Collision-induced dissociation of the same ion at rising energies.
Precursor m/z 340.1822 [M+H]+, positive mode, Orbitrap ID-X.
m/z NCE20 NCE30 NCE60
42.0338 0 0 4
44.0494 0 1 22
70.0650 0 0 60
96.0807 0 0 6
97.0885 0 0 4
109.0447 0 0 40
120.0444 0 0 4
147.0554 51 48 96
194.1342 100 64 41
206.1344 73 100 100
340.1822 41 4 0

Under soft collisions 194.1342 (C12H17FN+) leads; under hard collisions 206.1344 (C13H17FN+) leads.
Fragments	206.1344 C13H17FN+; 194.1342 C12H17FN+; 147.0554 C8H7N2O+; 109.0447 C7H6F+; 70.0650 C4H8N+; 44.0494 C2H6N+
Formula	C20H22FN3O
Smiles	n1c(CN2CCC(Cc3ccccc3F)CC2)[nH]c2cc(O)ccc12
